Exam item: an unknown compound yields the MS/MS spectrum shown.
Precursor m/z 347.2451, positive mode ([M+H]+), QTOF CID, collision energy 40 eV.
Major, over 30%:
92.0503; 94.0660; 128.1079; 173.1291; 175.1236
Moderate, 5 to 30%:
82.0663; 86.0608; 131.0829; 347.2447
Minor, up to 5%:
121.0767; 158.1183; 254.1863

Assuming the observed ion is [M+H]+, M is 347.2451 - 1.0073 = 346.2378 Da.
Against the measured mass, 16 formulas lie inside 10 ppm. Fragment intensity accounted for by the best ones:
C16H31FN4O3 -0.6 ppm, 62%
C19H30N4O2 +2.7 ppm, 100%
C12H27FN10O +7.2 ppm, 75%
Annotation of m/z 131.0829 as C5H11N2O2+ requires C19H30N4O2; C12H27FN10O cannot supply it.
Top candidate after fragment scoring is C19H30N4O2 at +2.7 ppm with RDBE 7.
Major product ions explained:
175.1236 C11H15N2+, loss of C8H16N2O2
173.1291 C8H17N2O2+, loss of C11H14N2
158.1183 C8H16NO2+, loss of C11H15N3
131.0829 C5H11N2O2+, loss of C14H20N2
128.1079 C7H14NO+, loss of C12H17N3O
94.0660 C6H8N+, loss of C13H23N3O2
92.0503 C6H6N+, loss of C13H25N3O2
86.0608 C4H8NO+, loss of C15H23N3O
82.0663 C5H8N+, loss of C14H23N3O2
Bond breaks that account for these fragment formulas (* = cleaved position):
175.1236 *C1CCN(Cc2cccnc2)CC1
173.1291 *NC(=O)C1CN(C(C)C)CCO1
158.1183 *C(=O)C1CN(C(C)C)CCO1
131.0829 *NC(=O)C1CN(*)CCO1
Record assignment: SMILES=CC(C)N1CCOC(C(=O)NC2CCN(Cc3cccnc3)CC2)C1; formula=C19H30N4O2
Isomers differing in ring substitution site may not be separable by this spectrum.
